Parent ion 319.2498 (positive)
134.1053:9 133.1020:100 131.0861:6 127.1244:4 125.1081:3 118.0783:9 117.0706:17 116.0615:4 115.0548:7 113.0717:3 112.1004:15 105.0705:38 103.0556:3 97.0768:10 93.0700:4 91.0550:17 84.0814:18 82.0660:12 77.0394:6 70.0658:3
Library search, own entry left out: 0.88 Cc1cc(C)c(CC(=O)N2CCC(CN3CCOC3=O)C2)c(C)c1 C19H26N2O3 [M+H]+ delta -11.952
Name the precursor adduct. [M+H]+
What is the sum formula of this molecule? C18H30N4O
Which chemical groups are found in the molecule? tertiary amine, urea, benzene ring, piperazine
Give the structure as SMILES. Cc1cc(C)c(CNC(=O)NCC2CN(C)CCN2C)c(C)c1
Which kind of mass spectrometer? Bruker timsTOF Pro 2
Which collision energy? 60 eV
Collision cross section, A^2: 179.4
